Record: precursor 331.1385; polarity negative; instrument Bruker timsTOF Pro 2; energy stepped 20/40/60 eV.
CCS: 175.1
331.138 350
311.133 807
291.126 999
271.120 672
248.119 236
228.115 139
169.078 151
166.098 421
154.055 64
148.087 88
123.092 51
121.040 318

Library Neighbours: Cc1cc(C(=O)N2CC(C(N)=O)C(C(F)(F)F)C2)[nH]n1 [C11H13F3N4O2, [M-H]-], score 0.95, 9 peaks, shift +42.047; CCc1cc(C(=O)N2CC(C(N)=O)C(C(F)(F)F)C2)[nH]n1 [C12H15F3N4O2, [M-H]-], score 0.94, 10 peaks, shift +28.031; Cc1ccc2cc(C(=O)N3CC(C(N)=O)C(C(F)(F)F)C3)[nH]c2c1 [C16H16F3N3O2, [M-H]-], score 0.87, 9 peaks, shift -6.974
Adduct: [M-H]-
Formula: C14H19F3N4O2
Fragments: 311.133 C14H17F2N4O2-, 291.126 C14H16FN4O2-, 271.120 C14H15N4O2-, 248.119 C13H15FN3O-, 228.115 C13H14N3O-, 166.098 C8H12N3O-, 148.087 C8H10N3-, 121.040 C6H5N2O-
Smiles: CC(C)(C)c1cc(C(=O)N2CC(C(N)=O)C(C(F)(F)F)C2)[nH]n1
